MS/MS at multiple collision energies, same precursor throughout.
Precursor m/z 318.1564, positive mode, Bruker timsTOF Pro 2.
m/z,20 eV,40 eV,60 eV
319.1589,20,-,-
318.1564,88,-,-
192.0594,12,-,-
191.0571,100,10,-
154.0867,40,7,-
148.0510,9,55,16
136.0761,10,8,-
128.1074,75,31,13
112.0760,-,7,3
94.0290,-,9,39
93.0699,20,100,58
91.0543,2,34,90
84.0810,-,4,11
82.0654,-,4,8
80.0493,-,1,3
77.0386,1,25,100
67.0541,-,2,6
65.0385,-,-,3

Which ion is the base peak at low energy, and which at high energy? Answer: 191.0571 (C8H7N4O2+) and 77.0386 (C6H5+), respectively.
adduct	[M+H]+
fragments	191.0571 C8H7N4O2+, 154.0867 C8H12NO2+, 148.0510 C7H6N3O+, 128.1074 C7H14NO+, 94.0290 C5H4NO+, 93.0699 C7H9+, 91.0543 C7H7+, 84.0810 C5H10N+
formula	C15H19N5O3
name	(1R,3S,5S)-N-{[3-(furan-2-yl)-1H-1,2,4-triazol-5-yl]methyl}-3-hydroxy-8-azabicyclo[3.2.1]octane-8-carboxamide
smiles	O=C(NCc1nc(-c2ccco2)n[nH]1)N1C2CCC1CC(O)C2
